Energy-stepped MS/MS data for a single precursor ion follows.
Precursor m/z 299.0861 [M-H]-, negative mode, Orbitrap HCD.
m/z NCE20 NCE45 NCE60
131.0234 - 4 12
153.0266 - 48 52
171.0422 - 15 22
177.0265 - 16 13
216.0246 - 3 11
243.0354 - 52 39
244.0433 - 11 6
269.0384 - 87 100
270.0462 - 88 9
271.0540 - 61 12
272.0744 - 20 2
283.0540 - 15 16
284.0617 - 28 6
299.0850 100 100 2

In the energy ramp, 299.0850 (C14H9F2N6-) starts as the base peak and 269.0384 (C12H3F2N6-) ends as it.
1. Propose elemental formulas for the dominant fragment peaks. 284.0617 C13H6F2N6-, 283.0540 C13H5F2N6-, 272.0744 C13H8F2N5-, 271.0540 C12H5F2N6-, 270.0462 C12H4F2N6-, 269.0384 C12H3F2N6-, 244.0433 C11H4F2N5-, 243.0354 C11H3F2N5-
2. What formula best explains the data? C14H10F2N6
3. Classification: Imidazopyrimidines / Purines and purine derivatives
4. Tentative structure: N(c1cc(F)cc(F)c1)c1nc(C#N)nc2c1ncn2CC
5. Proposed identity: Cruzain-IN-1
